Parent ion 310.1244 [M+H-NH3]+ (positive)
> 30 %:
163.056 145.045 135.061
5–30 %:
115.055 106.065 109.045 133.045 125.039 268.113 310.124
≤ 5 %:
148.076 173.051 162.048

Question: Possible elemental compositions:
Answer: C19H19FN2O2 (+1.9 ppm), C11H18N8O4 (-4.4 ppm), C13H21F3N2O4 (-5.1 ppm), C14H28ClO4P (+7.0 ppm); 42 CHNOPSFCl formulas within 10 ppm
Question: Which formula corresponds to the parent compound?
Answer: C19H19FN2O2
Question: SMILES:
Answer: NC(=O)CCN(C(=O)C1CC1c1cccc(F)c1)c1ccccc1
Question: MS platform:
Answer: Bruker timsTOF Pro 2
Question: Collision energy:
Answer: 20/40/60 eV combined
Question: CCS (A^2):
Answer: 171.5
